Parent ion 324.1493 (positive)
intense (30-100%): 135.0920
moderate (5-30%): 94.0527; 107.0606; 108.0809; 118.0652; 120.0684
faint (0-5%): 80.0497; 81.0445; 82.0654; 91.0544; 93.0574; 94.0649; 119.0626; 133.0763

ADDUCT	[M+H]+
NEUTRAL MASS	323.1416
FORMULA	C14H21N5O2S
FRAGMENTS	135.0920 C8H11N2+; 120.0684 C7H8N2+; 118.0652 C8H8N+; 107.0606 C6H7N2+; 94.0527 C5H6N2+
SMILES	CC(C)n1cnc(S(=O)(=O)NCc2cn3c(n2)CCCC3)c1
INSTRUMENT	Bruker timsTOF Pro 2
COLLISION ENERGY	60 eV
CCS	177.5
